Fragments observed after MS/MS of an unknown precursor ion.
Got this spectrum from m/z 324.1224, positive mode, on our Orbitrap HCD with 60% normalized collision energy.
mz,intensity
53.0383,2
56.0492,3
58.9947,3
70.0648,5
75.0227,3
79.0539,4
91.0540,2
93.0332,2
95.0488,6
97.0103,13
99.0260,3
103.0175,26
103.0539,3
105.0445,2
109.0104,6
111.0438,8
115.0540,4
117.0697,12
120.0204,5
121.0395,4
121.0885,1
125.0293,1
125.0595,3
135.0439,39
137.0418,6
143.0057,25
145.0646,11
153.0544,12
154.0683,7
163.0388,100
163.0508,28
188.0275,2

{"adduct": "[M+H-H2O]+", "neutral_mass": "341.1263", "formula": "C19H19NO5", "groups": "ester; amide; alcohol; methoxy; benzene ring", "smiles": "COC(=O)c1ccc(C(=O)NCC2(O)CCOc3ccccc32)cc1"}
